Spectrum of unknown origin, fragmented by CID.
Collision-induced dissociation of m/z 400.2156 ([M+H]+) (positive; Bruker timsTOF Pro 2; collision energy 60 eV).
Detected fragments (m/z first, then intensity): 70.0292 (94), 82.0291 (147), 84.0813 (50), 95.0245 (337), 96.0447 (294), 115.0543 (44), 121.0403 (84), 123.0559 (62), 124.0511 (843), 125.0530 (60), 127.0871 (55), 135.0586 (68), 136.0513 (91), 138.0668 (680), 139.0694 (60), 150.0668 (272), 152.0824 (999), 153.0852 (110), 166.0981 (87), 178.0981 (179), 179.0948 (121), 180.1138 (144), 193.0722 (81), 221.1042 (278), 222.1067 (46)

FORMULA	C21H26FN5O2
SMILES	CCOc1ccnc(N2CCCN(C(=O)NC3CC3c3cccc(F)c3)CC2)n1
